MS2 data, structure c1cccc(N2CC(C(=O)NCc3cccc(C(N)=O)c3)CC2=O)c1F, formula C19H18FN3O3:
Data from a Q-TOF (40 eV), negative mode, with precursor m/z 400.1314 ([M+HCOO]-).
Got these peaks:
(213.0670,7), (231.0774,100), (243.0782,8)
